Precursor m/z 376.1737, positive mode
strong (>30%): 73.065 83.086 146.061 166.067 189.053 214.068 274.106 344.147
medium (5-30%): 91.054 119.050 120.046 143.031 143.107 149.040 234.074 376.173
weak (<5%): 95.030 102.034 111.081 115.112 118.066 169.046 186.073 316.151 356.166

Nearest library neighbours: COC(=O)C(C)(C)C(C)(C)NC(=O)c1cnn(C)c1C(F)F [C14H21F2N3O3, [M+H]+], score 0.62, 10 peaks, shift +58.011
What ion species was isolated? [M+H]+
Formula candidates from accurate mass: C18H24F3NO4 (+1.8 ppm), C11H27FN5O6P (-5.0 ppm), C16H32ClF2NS2 (+8.4 ppm), C14H26F4N3O2P (-9.2 ppm); 73 CHNOPSFCl formulas within 10 ppm
Give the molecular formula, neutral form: C18H24F3NO4
Fragment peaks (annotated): 344.147 C17H21F3NO3+, 274.106 C13H15F3NO2+, 73.065 C4H9O+
Can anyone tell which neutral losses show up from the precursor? CH4O (methanol) to 344.147
Inferred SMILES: COC(=O)C(C)(C)C(C)(C)NC(=O)C(C)Oc1ccccc1C(F)(F)F
MS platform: Bruker timsTOF Pro 2
Collision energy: stepped 20/40/60 eV
Collision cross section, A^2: 178.5
